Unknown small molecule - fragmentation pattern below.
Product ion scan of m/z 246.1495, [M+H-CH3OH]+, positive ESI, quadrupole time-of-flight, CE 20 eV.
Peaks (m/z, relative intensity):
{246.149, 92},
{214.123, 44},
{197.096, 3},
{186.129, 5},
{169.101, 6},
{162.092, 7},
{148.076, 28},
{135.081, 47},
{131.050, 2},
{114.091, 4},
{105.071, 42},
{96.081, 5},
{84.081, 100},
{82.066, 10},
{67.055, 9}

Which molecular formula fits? C16H23NO3
Which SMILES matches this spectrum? COCc1cccc(CC(=O)NC2CCC2COC)c1
Identity: N-[(1R,2S)-2-(methoxymethyl)cyclobutyl]-2-[3-(methoxymethyl)phenyl]acetamide
